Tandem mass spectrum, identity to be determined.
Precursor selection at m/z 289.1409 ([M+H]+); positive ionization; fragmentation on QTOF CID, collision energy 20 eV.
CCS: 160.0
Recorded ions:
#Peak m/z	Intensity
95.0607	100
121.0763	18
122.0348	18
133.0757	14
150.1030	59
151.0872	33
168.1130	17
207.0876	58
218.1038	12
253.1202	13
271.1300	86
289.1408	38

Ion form [M+H]+; neutral M computed as 289.1409 - 1.0073 = 288.1336.
Searched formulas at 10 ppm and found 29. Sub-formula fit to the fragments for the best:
C13H16N6O2 +0.5 ppm, 97%
C13H24N2OS2 +2.1 ppm, 85%
C12H20N2O6 +5.2 ppm, 89%
C11H21N4O3P -5.2 ppm, 86%
Most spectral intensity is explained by C13H16N6O2; it sits at +0.5 ppm with RDBE 9.
So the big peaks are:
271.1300 C13H15N6O+, loss of water (H2O)
207.0876 C9H11N4O2+, loss of C4H6N2
151.0872 C8H11N2O+, loss of C5H6N4O
150.1030 C8H12N3+, loss of C5H5N3O2
122.0348 C5H4N3O+, loss of C8H13N3O
121.0763 C7H9N2+, loss of C6H8N4O2
95.0607 C5H7N2+, loss of C8H10N4O2
For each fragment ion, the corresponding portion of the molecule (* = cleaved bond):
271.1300 *CCC(NC(=O)c1nccnc1N)C(*)c1cnn(C)c1
207.0876 *C1OCCC1NC(=O)c1nccnc1N
151.0872 *C1CCOC1c1cnn(C)c1
122.0348 *C(=O)c1nccnc1N
Confirmed: Cn1cc(C2OCCC2NC(=O)c2nccnc2N)cn1 (C13H16N6O2).
